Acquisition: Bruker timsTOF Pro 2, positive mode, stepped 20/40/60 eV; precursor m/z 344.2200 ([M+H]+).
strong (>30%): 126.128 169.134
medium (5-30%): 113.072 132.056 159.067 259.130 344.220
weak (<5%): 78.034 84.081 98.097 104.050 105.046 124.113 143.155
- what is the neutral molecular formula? C17H25N7O
- Predicted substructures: tertiary amine; urea; pyridine; piperidine
- Proposed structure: CC(CN1CCCCC1)NC(=O)NCc1cccnc1-n1cncn1
